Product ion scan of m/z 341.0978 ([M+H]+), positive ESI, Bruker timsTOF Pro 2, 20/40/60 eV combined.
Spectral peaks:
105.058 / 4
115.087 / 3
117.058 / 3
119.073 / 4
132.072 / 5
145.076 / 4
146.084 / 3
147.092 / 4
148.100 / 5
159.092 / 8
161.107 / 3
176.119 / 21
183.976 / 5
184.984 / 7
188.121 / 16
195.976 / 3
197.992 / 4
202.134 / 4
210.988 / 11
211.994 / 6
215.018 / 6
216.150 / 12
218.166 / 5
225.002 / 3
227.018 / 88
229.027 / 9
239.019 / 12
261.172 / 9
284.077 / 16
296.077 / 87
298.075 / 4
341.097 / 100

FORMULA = C14H21BrN4O
SMILES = CCC(C(N)=O)N1CCc2c(Br)cnc(N(C)C)c2C1
